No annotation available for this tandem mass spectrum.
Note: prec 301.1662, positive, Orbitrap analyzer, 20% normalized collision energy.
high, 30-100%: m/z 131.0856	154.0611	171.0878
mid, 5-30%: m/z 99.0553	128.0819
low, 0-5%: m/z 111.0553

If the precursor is [M+H]+, then M = 301.1662 - 1.0073 = 300.1589 Da.
There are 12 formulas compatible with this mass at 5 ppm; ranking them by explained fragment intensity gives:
C16H20N4O2 +1.0 ppm, 100%
C13H21FN4O3 -2.8 ppm, 100%
C14H25N2O3P -4.5 ppm, 49%
Parsimony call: C16H20N4O2 (+1.0 ppm, RDBE 9) beats C13H21FN4O3, which covers the fragments equally but needs more heteroatom kinds.
Given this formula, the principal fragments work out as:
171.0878 C6H11N4O2+, loss of C10H10
154.0611 C6H8N3O2+, loss of C10H13N
131.0856 C10H11+, loss of C6H10N4O2
128.0819 C5H10N3O+, loss of C11H11NO
99.0553 C4H7N2O+, loss of C12H14N2O
Substructure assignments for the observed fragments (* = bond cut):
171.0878 *NC(=O)NCCc1nc(C)no1
154.0611 *C(=O)NCCc1nc(C)no1
131.0856 *C1CCCc2ccccc21
128.0819 *NCCc1nc(C)no1
The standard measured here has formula C16H20N4O2 and structure c1(CCNC(=O)NC2CCCc3ccccc32)nc(C)no1.
